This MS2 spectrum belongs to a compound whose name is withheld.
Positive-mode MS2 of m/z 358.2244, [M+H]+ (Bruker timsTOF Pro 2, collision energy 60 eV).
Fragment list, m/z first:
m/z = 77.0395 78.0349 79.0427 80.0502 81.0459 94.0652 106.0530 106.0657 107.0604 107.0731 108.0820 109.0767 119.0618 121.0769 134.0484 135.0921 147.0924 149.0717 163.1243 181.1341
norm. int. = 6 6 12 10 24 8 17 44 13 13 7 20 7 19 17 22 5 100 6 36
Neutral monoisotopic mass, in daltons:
357.2165
Deduce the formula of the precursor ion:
C19H28N5O2+
What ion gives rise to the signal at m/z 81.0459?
C4H5N2+
Proposed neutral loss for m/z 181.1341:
C9H11N3O
From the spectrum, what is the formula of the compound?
C19H27N5O2
Unsaturation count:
9
Which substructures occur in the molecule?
urea, pyridine, pyrazole
Propose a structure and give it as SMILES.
CCn1nccc1C1OCCCC1CNC(=O)NC(C)c1cccnc1
